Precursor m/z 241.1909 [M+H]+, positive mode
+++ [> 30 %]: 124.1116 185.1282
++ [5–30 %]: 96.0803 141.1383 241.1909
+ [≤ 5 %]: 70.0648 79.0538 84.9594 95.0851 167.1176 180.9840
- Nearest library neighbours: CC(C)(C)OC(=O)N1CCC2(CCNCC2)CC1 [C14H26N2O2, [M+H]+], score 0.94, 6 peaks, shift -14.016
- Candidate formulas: C13H24N2O2 (-0.6 ppm)
- What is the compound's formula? C13H24N2O2
- Major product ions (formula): 185.1282 C9H17N2O2+, 141.1383 C8H17N2+, 124.1116 C8H14N+, 96.0803 C6H10N+, 70.0648 C4H8N+
- Peaks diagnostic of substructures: 70.0648 = pyrrolinium (proline/pyrrolidine immonium)
- Predicted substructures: secondary amine; carbamate; piperidine; pyrrolidine
- Output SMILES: CC(C)(C)OC(=O)N1CCCC12CCCNC2
- Instrument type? Orbitrap ID-X
- Collision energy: stepped or merged NCE 15/20/60
